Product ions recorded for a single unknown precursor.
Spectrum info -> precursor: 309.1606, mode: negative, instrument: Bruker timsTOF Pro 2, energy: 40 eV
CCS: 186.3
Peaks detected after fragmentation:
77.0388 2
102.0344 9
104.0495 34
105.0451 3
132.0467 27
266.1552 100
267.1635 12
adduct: [M-H]-
neutral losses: CHNO (isocyanic acid) to 266.1552
formula: C19H22N2O2
smiles: CC(C)Cc1ccc(C(=O)NC(C(N)=O)c2ccccc2)cc1
name: 2-{[4-(2-methylpropyl)phenyl]formamido}-2-phenylacetamide
